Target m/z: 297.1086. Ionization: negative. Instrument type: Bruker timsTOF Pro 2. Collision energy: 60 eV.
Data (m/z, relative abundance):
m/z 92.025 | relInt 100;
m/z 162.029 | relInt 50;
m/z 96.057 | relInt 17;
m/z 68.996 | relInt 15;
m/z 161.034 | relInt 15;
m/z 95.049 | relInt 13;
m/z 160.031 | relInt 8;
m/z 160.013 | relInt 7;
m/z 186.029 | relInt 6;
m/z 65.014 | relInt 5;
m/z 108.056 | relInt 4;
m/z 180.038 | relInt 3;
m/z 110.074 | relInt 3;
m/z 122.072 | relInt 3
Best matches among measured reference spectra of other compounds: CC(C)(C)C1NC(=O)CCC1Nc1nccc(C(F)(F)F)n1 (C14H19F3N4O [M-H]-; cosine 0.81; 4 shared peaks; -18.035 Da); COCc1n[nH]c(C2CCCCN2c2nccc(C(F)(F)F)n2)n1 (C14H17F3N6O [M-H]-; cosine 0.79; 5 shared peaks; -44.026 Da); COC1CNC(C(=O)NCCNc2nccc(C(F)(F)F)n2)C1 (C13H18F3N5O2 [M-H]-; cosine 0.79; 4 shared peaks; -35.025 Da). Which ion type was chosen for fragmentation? [M-H]-. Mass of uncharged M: 298.1154. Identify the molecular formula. C12H13F3N6. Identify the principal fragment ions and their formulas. 162.029 C5H3F3N3-; 161.034 C6H4F3N2-; 96.057 C4H6N3-; 92.025 C4H2N3-; 68.996 CF3-. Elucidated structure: Cc1nnc2n1CC(Nc1nccc(C(F)(F)F)n1)CC2.
